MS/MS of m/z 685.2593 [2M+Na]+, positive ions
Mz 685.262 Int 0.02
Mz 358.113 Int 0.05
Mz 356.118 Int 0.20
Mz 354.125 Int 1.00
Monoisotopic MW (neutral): 331.1354. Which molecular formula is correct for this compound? C17H21N3O2S. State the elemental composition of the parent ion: C34H42N6NaO4S2+. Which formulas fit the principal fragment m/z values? 354.125 C17H21N3NaO2S+. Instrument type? Bruker timsTOF Pro 2. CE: stepped 20/40/60 eV. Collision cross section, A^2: 250.1.
